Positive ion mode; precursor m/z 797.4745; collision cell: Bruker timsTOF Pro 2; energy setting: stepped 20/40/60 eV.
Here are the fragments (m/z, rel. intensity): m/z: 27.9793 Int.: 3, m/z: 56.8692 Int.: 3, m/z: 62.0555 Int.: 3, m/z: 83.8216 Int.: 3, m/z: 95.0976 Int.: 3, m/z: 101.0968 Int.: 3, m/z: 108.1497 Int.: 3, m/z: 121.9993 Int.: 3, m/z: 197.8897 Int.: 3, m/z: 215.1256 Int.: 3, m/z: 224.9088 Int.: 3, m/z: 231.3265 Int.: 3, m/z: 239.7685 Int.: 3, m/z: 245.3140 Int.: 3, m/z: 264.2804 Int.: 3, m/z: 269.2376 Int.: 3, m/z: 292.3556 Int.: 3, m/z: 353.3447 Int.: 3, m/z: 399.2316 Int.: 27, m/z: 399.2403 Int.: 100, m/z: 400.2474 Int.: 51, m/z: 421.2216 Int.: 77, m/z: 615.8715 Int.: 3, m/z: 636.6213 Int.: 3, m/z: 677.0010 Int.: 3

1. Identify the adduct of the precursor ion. [2M+H]+
2. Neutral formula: C22H30N4O3
3. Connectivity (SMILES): CN(CC1CCCN(C(=O)c2cnc3cc[nH]c3c2)C1)C(=O)CCC1CCOC1
4. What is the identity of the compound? N-methyl-3-(oxolan-3-yl)-N-[(1-{1H-pyrrolo[3,2-b]pyridine-6-carbonyl}piperidin-3-yl)methyl]propanamide
